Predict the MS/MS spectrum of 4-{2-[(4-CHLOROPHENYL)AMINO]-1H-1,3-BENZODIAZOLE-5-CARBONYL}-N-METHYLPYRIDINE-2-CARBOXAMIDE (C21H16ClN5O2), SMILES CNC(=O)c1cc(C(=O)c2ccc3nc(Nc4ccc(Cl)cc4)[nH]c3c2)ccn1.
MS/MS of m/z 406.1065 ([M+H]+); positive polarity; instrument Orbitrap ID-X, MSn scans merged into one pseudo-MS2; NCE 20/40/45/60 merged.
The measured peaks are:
Product m/z,height,assignment
78.034,120,C5H4N+
105.045,358,C6H5N2+
180.068,42,
206.071,67,C13H8N3+
207.079,284,
215.037,40,
241.040,52,
242.048,444,C13H9ClN3+
260.058,226,
270.043,999,C14H9ClN3O+
388.096,79,C21H15ClN5O+
406.107,261,C21H17ClN5O2+
